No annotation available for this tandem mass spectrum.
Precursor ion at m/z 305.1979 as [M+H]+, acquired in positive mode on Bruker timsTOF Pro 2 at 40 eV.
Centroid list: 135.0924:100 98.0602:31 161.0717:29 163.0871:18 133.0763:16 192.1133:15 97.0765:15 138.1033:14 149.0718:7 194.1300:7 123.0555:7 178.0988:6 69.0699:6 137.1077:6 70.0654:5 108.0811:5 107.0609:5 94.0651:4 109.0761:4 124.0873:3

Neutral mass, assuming [M+H]+: 305.1979 - 1.0073 = 304.1906 Da.
Got 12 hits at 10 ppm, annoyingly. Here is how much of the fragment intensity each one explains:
C9H24N10S 0.0 ppm, 59%
C16H24N4O2 +2.3 ppm, 100%
C9H21FN10O +7.4 ppm, 75%
Most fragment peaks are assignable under C16H24N4O2, so it is kept (+2.3 ppm, RDBE 7).
Fragment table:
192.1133 C10H14N3O+, loss of C6H11NO
163.0871 C9H11N2O+, loss of C7H14N2O
161.0717 C9H9N2O+, loss of C7H16N2O
149.0718 C8H9N2O+, loss of C8H16N2O
138.1033 C7H12N3+, loss of C9H13NO2
135.0924 C8H11N2+, loss of C8H14N2O2
133.0763 C8H9N2+, loss of C8H16N2O2
98.0602 C5H8NO+, loss of C11H17N3O
97.0765 C5H9N2+, loss of C11H16N2O2
Each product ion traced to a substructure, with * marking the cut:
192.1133 *C1CC(=O)N(C)C1c1cnn(C)c1C
138.1033 *C(c1cnn(C)c1C)N(*)C
97.0765 *c1cnn(C)c1C
Conclusion: (2S,3S)-2-(1,5-dimethyl-1H-pyrazol-4-yl)-1-methyl-N-(3-methylbut-2-en-1-yl)-5-oxopyrrolidine-3-carboxamide, C16H24N4O2, CC(C)=CCNC(=O)C1CC(=O)N(C)C1c1cnn(C)c1C.
